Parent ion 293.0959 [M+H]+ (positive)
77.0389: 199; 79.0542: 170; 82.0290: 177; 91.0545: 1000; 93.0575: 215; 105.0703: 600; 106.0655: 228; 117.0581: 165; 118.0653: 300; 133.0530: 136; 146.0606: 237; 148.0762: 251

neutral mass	292.0882
candidate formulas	C12H10F2N6O (+0.7 ppm), C14H16N2O3S (+1.6 ppm), C11H14F6O2 (-4.0 ppm); 48 CHNOPSFCl formulas within 10 ppm
formula	C14H16N2O3S
fragments	148.0762 C9H10NO+; 146.0606 C9H8NO+; 118.0653 C8H8N+; 106.0655 C7H8N+; 93.0575 C6H7N+; 91.0545 C7H7+; 82.0290 C4H4NO+; 77.0389 C6H5+
smiles	c1(NC(=O)CS(=O)Cc2cc(C)on2)ccc(C)cc1
name	2-[(5-methyl-1,2-oxazol-3-yl)methanesulfinyl]-N-(4-methylphenyl)acetamide
instrument	Bruker timsTOF Pro 2
collision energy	60 eV
ccs	164.1
